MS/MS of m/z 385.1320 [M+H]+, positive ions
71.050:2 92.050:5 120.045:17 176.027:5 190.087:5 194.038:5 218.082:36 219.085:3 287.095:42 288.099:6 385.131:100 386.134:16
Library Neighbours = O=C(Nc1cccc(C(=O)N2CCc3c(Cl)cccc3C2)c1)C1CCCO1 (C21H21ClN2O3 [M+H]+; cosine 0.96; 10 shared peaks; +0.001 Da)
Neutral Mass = 384.1241
Candidate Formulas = C11H24N6O5S2 (-0.6 ppm), C21H21ClN2O3 (+1.7 ppm), C16H17N8O2P (+9.2 ppm); 139 CHNOPSFCl formulas within 10 ppm
Formula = C21H21ClN2O3
Fragments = 287.095 C16H16ClN2O+; 218.082 C12H12NO3+; 194.038 C10H9ClNO+; 190.087 C11H12NO2+; 120.045 C7H6NO+
Smiles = O=C(Nc1cccc(C(=O)N2CCc3cc(Cl)ccc3C2)c1)C1CCCO1
Instrument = Bruker timsTOF Pro 2
Collision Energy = stepped 20/40/60 eV
Ccs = 198.7
